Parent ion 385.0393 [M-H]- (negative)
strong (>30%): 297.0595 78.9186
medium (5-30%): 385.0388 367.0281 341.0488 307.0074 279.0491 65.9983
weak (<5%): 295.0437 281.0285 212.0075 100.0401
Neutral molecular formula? C15H19BrN2O5. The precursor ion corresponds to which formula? C15H18BrN2O5-. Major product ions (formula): 367.0281 C15H16BrN2O4-, 297.0595 C13H18BrN2O-, 78.9186 Br-. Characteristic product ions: 78.9186 = bromide. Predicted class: Organic acids and derivatives > Carboxylic acids and derivatives > Amino acids, peptides, and analogues. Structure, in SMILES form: Cc1cc(C)c(NC(=O)CN(CC(=O)O)CC(=O)O)c(C)c1Br. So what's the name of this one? Mebrofenin. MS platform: Orbitrap ID-X, MSn scans merged into one pseudo-MS2. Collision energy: stepped or merged NCE 20/30/40/60.
